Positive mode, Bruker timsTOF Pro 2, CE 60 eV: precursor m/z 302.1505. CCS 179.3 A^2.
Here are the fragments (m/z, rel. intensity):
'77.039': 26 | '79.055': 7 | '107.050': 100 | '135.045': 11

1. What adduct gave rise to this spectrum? [M+H]+
2. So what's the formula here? C16H19N3O3
3. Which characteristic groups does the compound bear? carboxylic acid, tertiary amine, benzene ring, piperidine
4. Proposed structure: Cc1noc(C2CCCN(Cc3ccc(C(=O)O)cc3)C2)n1
